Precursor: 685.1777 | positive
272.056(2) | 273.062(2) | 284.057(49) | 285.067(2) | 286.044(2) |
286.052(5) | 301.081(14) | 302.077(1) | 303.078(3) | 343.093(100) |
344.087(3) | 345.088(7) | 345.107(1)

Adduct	[2M+H]+
Formula	C18H18N2OS2
Smiles	CC(=O)NCCc1ccc(-c2csc(-c3ccc(C)cc3)n2)s1
Instrument	Bruker timsTOF Pro 2
Collision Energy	20/40/60 eV combined
Ccs	248.9
